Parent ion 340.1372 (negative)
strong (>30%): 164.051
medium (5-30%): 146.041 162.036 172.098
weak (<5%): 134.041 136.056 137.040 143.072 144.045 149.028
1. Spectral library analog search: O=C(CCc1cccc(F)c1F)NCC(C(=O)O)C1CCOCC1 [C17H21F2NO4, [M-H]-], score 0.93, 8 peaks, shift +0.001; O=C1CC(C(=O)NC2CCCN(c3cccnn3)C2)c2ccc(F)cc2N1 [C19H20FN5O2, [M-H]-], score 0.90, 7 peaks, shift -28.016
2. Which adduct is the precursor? [M-H]-
3. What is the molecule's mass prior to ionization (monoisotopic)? 341.1439
4. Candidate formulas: C17H21F2NO4 (+1.8 ppm), C13H26ClFN3O2P (+2.8 ppm), C11H23N3O9 (+3.1 ppm), C8H20F5N7S (+6.9 ppm), C14H21FN5O2P (+8.2 ppm); 48 CHNOPSFCl formulas within 10 ppm
5. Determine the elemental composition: C17H21F2NO4
6. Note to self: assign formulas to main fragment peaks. 172.098 C8H14NO3-, 164.051 C9H7FNO-, 162.036 C9H5FNO-, 146.041 C9H5FN-, 136.056 C8H7FN-
7. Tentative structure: O=C(CCc1ccc(F)cc1F)NCC(C(=O)O)C1CCOCC1
8. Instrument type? Bruker timsTOF Pro 2
9. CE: 40 eV
10. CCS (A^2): 179.8
